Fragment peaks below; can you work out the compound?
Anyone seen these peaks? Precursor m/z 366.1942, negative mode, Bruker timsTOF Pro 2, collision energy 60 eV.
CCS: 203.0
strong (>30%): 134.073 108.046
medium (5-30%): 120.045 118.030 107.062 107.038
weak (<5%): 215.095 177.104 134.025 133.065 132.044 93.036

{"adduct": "[M-H]-", "neutral_mass": "367.2008", "formula": "C20H25N5O2", "rdbe": "11", "groups": "aniline nitrogen, urea, benzene ring, piperazine, pyrimidine", "smiles": "CCOc1ccccc1N1CCN(C(=O)Nc2cnc(C3CC3)nc2)CC1"}
